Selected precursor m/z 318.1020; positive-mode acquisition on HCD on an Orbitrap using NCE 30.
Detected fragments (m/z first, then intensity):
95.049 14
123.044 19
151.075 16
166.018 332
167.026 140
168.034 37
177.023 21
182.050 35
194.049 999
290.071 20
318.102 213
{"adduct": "[M+H]+", "formula": "C14H15N5O2S", "smiles": "COc1ccccc1OCCSc1nc2ncnc(N)c2[nH]1"}
